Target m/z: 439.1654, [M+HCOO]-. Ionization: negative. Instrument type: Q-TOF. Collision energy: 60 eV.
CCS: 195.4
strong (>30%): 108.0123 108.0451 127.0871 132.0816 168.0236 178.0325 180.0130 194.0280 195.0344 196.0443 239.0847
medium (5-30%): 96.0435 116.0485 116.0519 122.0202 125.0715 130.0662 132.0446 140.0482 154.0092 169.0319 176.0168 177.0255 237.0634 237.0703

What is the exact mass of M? 394.1675. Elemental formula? C18H26N4O4S. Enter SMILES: CN(C)S(=O)(=O)c1cccc2c1CCN(C(=O)NCC1(C)CCC(=O)N1)C2.
